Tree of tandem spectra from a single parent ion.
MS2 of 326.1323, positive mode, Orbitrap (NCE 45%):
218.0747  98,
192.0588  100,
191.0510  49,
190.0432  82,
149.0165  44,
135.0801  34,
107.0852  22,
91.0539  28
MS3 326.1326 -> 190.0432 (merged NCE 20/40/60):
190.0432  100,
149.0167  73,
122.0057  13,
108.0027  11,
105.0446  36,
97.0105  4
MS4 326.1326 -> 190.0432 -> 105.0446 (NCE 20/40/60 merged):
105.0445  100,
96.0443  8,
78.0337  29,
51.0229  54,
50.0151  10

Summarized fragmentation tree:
C18H20N3OS+ -(C9H12O)-> C9H8N3S+
Which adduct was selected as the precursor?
[M+H]+
Which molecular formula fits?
C18H19N3OS
Structure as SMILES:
Cc1ccccc1OCCSc1nnc(C)n1-c1ccccc1
What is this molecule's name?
2-methylphenyl2-[(5-methyl-4-phenyl-4H-1,2,4-triazol-3-yl)thio]ethylether
